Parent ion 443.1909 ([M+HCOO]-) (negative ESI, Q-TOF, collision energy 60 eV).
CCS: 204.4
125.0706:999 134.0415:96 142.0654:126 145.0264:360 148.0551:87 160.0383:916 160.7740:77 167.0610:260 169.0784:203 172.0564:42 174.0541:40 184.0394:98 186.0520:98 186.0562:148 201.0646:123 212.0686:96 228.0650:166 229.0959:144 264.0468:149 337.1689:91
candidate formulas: C19H25F3N4O2 (-0.7 ppm), C15H32FN4O3PS (+2.6 ppm), C18H32F2O5S (-2.9 ppm), C21H28F2O5 (+5.6 ppm); 90 CHNOPSFCl formulas within 10 ppm
formula: C19H25F3N4O2
smiles: N(C(=O)NC1CCN(C(C)=O)CC1)C1CCN(c2ccccc2C(F)(F)F)C1
